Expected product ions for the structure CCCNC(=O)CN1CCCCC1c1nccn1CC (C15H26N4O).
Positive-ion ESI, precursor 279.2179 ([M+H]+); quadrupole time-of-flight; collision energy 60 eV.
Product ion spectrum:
Product m/z | 79.055 | 80.051 | 81.058 | 82.065 | 94.066 | 96.082 | 97.077 | 135.092
Abundance | 2.4 | 3.7 | 4.3 | 2.2 | 5.0 | 100.0 | 10.4 | 2.4
Collision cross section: 168.5
